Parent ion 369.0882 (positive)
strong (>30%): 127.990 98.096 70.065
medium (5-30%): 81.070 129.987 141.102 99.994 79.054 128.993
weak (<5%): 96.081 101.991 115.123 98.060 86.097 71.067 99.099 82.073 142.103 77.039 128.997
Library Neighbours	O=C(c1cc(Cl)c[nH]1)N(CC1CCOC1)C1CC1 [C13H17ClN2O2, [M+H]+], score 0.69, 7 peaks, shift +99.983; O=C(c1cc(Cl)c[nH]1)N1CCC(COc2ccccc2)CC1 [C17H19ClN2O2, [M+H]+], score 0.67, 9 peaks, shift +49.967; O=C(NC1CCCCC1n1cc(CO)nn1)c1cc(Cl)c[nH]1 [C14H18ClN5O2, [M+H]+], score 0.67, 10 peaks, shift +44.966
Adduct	[M+H]+
Candidate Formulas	C10H15F2N6O5P (-0.1 ppm), C16H18Cl2N4O2 (+0.7 ppm), C11H20ClF3N2O4S (+6.7 ppm); 157 CHNOPSFCl formulas within 10 ppm
Formula	C16H18Cl2N4O2
Fragments	141.102 C7H13N2O+, 127.990 C5H3ClNO+, 99.994 C4H3ClN+, 98.096 C6H12N+, 96.081 C6H10N+, 81.070 C6H9+, 79.054 C6H7+, 70.065 C4H8N+
Smiles	O=C(NCCC1CCCN1C(=O)c1cc(Cl)c[nH]1)c1cc(Cl)c[nH]1
Instrument	Bruker timsTOF Pro 2
Collision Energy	60 eV
Ccs	190.6
